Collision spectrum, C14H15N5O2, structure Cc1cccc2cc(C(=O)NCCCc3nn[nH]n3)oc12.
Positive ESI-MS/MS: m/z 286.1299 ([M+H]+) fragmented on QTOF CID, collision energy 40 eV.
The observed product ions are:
STRONG [> 30 %]: 159.0448 | MEDIUM [5–30 %]: 103.0552
